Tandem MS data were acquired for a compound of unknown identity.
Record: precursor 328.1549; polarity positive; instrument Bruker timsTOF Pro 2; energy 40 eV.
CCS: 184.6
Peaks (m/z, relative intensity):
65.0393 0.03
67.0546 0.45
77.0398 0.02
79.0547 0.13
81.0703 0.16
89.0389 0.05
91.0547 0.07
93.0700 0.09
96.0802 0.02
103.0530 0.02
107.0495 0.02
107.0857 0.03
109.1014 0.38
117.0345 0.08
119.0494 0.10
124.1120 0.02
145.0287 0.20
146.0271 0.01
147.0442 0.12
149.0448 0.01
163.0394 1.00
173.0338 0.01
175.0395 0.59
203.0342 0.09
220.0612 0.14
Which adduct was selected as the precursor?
[M+H-H2O]+
Formula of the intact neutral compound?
C19H23NO5
Connectivity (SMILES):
O=C(COc1ccc2ccc(=O)oc2c1)NCCCC1CCCC1O
